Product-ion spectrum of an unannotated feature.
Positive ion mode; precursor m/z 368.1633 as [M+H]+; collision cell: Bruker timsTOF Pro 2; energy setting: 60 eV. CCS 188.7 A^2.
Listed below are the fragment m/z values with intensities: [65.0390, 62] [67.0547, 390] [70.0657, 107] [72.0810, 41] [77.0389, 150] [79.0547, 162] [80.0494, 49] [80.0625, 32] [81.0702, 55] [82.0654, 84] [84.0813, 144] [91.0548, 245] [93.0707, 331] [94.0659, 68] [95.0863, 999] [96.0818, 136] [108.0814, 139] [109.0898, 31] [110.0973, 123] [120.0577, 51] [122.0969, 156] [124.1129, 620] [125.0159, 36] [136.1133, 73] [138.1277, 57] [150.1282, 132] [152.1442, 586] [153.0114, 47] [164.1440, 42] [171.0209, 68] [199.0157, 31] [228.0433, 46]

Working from [M+H]+: M = 368.1633 - 1.0073 = 367.1560 Da.
Accurate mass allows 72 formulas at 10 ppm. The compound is C19H26ClNO4 (+2.7 ppm, 7 rings plus double bonds).
Annotated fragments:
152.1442 C10H18N+, loss of C9H9ClO4
124.1129 C8H14N+, loss of C11H13ClO4
95.0863 C7H11+, loss of C12H16ClNO4
93.0707 C7H9+, loss of C12H18ClNO4
67.0547 C5H7+, loss of C14H20ClNO4
Fragment-to-structure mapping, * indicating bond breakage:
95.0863 *CC1(*)CCCCC1
93.0707 *CC1(*)CCCCC1
67.0547 *CCCCC*
Identified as CC1CN(CCOc2ccc(C(=O)O)cc2Cl)CC2(CCCCC2)O1 (molecular formula C19H26ClNO4).
